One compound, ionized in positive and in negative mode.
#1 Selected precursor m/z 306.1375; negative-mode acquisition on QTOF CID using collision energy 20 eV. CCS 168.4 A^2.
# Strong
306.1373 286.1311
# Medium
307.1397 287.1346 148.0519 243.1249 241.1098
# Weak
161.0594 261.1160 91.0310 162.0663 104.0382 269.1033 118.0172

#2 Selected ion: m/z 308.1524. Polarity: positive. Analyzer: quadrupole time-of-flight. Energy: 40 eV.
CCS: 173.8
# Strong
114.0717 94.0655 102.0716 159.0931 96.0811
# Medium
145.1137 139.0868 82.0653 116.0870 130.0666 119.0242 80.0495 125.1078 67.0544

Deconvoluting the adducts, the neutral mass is 307.1448 from 306.1375 as [M-H]-; 307.1451 from 308.1524 as [M+H]+.
formula: C14H18FN5O2
fragments: from the [M+H]+ precursor, 159.0931 C7H12FN2O+, 114.0717 C6H9FN+, 102.0716 C5H9FN+, 96.0811 C6H10N+, 94.0655 C6H8N+
smiles: CN(CC1CC(F)CN1CC(N)=O)C(=O)c1cc(C#N)c[nH]1
